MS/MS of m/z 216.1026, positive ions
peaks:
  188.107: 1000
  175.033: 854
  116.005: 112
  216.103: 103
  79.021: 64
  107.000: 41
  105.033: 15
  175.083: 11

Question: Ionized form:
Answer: [M+H-H2O]+
Question: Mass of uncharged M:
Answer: 233.1052
Question: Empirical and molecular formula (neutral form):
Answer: C13H15NO3
Question: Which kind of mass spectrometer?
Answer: Orbitrap ID-X
Question: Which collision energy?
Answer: NCE 15
